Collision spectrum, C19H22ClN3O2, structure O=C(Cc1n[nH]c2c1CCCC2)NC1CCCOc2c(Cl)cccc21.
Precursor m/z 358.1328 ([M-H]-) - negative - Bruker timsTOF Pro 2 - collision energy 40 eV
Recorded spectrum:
135.0925 100 C8H11N2-
154.0042 16
107.0612 9 C6H7N2-
133.0748 7
Ion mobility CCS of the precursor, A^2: 196.4
